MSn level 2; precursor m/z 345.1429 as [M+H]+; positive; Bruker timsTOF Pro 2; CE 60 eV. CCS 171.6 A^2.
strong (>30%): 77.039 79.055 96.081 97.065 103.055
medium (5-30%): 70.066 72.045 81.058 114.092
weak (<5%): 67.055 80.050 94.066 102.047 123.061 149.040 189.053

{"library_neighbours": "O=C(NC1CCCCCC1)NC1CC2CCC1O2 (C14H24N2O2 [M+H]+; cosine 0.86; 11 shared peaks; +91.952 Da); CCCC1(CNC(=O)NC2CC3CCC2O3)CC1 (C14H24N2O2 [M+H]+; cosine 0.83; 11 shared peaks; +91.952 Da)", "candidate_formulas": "C11H25FN4O3S2 (+1.2 ppm), C13H21ClN6O3 (-2.2 ppm), C16H19F3N2O3 (+2.5 ppm), C12H18F2N8S (+3.8 ppm), C11H17F5N6O (-8.1 ppm); 71 CHNOPSFCl formulas within 10 ppm", "formula": "C16H19F3N2O3", "fragments": "103.055 C8H7+, 97.065 C6H9O+, 79.055 C6H7+", "smiles": "O=C(NCCc1ccccc1OC(F)(F)F)NC1CC2CCC1O2"}
